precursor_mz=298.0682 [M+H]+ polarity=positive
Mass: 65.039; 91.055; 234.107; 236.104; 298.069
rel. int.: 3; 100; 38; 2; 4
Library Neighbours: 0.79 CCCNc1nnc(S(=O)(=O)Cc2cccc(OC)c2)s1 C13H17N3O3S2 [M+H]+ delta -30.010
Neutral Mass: 297.0606
Candidate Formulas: C12H12F5NS (-0.5 ppm), C12H15N3O2S2 (+1.2 ppm), C7H16ClF3N3O2P (-3.9 ppm), C7H7F4N7O2 (+4.0 ppm), C13H16NO3PS (+7.0 ppm); 52 CHNOPSFCl formulas within 10 ppm
Formula: C12H15N3O2S2
Fragments: 91.055 C7H7+
Diagnostic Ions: 91.055 = benzyl/tropylium
Rdbe: 7
Smiles: c1(NS(=O)(=O)Cc2ccccc2)nnc(C(C)C)s1
Instrument: Bruker timsTOF Pro 2
Collision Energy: stepped 20/40/60 eV
Ccs: 160.7
